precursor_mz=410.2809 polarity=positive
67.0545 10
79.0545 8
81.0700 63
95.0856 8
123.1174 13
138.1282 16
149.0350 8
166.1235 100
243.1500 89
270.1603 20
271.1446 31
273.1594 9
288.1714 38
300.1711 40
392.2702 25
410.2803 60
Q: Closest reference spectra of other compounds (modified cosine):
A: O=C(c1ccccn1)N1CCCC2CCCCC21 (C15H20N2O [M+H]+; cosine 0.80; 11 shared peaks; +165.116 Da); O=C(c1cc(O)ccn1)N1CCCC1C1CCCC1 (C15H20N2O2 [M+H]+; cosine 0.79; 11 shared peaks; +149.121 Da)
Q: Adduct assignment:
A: [M+H]+
Q: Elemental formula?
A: C25H35N3O2
Q: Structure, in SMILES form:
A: c1(C(=O)N2CCCC2C2CCCC2)ccc(C(=O)N2CCCC2C2CCCC2)nc1
Q: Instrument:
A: Bruker timsTOF Pro 2
Q: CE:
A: 40 eV
Q: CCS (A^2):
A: 214.8
